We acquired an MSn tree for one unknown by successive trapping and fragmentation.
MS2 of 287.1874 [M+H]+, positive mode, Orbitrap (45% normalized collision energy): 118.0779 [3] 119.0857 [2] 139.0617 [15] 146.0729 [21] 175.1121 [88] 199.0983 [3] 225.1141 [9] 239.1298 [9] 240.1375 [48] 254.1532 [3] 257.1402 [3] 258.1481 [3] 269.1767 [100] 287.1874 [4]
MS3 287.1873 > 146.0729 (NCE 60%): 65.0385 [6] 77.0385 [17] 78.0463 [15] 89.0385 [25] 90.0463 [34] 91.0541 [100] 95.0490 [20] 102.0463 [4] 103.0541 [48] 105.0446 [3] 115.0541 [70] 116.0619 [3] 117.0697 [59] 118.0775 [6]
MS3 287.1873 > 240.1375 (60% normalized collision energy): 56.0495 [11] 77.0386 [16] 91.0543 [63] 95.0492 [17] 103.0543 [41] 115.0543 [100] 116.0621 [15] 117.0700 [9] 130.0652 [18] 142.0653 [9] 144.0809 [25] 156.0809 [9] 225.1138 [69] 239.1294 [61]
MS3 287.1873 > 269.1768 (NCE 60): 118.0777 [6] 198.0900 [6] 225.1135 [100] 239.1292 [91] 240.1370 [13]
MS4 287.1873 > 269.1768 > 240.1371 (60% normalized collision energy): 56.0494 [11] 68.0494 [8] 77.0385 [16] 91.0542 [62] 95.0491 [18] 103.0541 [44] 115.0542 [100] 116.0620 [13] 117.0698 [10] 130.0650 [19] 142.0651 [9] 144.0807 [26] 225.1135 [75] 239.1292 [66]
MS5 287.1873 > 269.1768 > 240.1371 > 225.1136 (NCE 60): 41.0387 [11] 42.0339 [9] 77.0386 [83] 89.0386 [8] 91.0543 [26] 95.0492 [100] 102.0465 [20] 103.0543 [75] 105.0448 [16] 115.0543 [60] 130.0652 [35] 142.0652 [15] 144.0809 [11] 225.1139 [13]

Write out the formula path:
C16H23N4O+ -(C6H13N4)-> C10H10O+
C16H23N4O+ -(H2O)-> C16H21N4+ -(C2H5)-> C14H16N4+ -(CH3)-> C13H13N4+
Question: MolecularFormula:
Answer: C16H22N4O
Question: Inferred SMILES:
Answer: CCC(C)(C)c1ccc(C(=O)Nc2nc(C)n(C)n2)cc1
Question: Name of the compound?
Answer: N-(1,5-dimethyl-1H-1,2,4-triazol-3-yl)-4-(2-methylbutan-2-yl)benzamide
